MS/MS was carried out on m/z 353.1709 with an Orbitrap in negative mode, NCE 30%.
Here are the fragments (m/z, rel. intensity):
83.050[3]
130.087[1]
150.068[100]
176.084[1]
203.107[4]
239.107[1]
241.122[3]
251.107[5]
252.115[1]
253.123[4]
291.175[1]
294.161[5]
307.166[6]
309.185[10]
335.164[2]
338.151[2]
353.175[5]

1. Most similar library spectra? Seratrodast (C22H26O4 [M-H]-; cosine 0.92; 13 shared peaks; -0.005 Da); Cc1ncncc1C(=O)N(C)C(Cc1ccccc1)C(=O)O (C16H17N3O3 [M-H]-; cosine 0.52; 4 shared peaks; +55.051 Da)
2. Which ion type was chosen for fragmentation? [M+HCOO]-
3. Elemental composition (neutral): C16H24N2O4
